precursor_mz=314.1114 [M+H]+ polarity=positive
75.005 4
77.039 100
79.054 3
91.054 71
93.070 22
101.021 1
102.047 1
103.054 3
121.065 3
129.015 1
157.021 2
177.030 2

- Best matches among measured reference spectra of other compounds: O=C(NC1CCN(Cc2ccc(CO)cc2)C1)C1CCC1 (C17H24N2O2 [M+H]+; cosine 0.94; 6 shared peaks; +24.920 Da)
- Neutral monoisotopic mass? 313.1038
- Formula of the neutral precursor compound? C14H14F3N3O2
- Signature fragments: 91.054 = benzyl/tropylium; 77.039 = phenyl
- Please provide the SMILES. Cc1c(C(F)(F)F)n[nH]c1C(=O)NCc1ccc(CO)cc1
- Instrument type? Bruker timsTOF Pro 2
- Energy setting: 60 eV
- CCS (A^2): 170.9
